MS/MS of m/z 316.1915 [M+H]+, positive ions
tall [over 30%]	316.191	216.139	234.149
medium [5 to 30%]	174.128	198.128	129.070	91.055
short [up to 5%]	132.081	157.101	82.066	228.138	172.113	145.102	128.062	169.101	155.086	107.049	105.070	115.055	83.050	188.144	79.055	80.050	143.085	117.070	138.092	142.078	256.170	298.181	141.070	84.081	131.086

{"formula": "C19H25NO3", "groups": "carboxylic acid; amide; benzene ring; piperidine", "smiles": "O=C(O)CC(c1ccccc1)C1CCN(C(=O)C2CCC2)CC1", "instrument": "Bruker timsTOF Pro 2", "collision_energy": "20/40/60 eV combined", "ccs": "180.9"}
